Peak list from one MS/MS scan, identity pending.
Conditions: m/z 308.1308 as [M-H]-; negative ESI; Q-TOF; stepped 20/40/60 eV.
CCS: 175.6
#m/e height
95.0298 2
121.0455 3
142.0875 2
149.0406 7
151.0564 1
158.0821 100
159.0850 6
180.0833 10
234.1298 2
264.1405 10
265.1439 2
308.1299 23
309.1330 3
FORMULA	C16H20FNO4
GROUPS	carboxylic acid, amide, benzene ring, aryl fluoride
SMILES	O=C(O)CN(C(=O)CCc1ccc(F)cc1)C1CCOCC1
